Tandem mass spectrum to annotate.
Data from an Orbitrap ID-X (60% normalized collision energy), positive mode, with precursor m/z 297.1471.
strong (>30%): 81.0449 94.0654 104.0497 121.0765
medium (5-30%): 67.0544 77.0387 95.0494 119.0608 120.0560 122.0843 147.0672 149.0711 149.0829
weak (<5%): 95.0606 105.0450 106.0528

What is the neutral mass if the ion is [M+H]+? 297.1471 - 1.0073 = 296.1398 Da.
At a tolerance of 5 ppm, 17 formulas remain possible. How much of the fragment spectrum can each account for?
C12H17FN6O2 +0.4 ppm, 100%
C13H21N4O2P -1.3 ppm, 100%
C14H21ClN4O -1.9 ppm, 100%
C15H16N6O +4.3 ppm, 100%
Fragment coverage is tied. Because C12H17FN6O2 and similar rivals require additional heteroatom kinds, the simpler C15H16N6O is chosen (+4.3 ppm; RDBE 11).
With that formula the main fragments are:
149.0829 C7H9N4+, loss of C8H8N2O
149.0711 C8H9N2O+, loss of C7H8N4
147.0672 C7H7N4+, loss of C8H10N2O
121.0765 C7H9N2+, loss of C8H8N4O
119.0608 C7H7N2+, loss of C8H10N4O
104.0497 C7H6N+, loss of C8H11N5O
94.0654 C6H8N+, loss of C9H9N5O
81.0449 C4H5N2+, loss of C11H12N4O
67.0544 C5H7+, loss of C10H10N6O
Assign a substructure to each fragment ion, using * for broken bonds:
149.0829 *Nc1cnc2n[nH]c(C)c2c1
149.0711 *C(=O)C1CCn2cncc2C1
147.0672 *Nc1cnc2n[nH]c(C)c2c1
121.0765 *C1CCn2cncc2C1
Answer: C15H16N6O, Cc1[nH]nc2ncc(NC(=O)C3CCn4cncc4C3)cc12
